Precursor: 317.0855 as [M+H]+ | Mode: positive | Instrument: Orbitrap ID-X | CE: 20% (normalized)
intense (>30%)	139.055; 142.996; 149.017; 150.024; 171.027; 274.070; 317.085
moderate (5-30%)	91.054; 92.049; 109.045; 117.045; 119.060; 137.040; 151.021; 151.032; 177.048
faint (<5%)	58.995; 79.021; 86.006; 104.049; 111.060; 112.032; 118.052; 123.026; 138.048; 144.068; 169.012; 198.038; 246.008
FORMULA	C15H13FN4OS
SMILES	Fc1ccccc1OCCSc1nnnn1-c1ccccc1
